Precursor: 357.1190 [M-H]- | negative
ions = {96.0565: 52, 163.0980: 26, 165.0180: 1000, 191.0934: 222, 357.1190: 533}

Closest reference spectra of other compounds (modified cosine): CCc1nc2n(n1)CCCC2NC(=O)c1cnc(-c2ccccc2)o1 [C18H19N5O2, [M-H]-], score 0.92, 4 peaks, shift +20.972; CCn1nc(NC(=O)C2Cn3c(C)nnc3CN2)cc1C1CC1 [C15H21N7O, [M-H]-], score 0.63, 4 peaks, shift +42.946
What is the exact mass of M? 358.1264
What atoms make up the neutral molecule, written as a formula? C18H19FN4OS
Precursor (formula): C18H18FN4OS-
Major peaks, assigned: 191.0934 C9H11N4O-, 165.0180 C9H6FS-, 96.0565 C4H6N3-
Putative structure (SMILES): CCc1nc2n(n1)CCCC2NC(=O)c1sc2cccc(F)c2c1C
Which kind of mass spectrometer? Bruker timsTOF Pro 2
CE: 20 eV
CCS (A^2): 190.5
